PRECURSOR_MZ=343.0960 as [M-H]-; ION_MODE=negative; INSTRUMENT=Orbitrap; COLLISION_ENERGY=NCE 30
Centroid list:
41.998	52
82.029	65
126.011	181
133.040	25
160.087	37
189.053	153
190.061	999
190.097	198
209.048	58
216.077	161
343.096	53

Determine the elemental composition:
C17H17ClN4O2
Propose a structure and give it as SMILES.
O=C(CN1CCN(c2cccc(Cl)c2)C1=O)NCc1cccnc1
